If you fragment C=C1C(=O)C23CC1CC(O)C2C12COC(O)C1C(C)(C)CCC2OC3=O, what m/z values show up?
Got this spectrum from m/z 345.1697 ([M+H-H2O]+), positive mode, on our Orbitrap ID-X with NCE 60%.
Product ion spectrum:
67.0538 (0.609) 69.0695 (0.667) 79.0538 (0.680) 81.0694 (0.425) 91.0537 (0.881) 93.0695 (0.785) 95.0487 (0.391) 95.0851 (0.410) 105.0694 (1.000) 107.0485 (0.563) 107.0850 (0.836) 117.0693 (0.402) 119.0852 (0.396) 131.0850 (0.466) 145.1007 (0.400) 163.1114 (0.438)
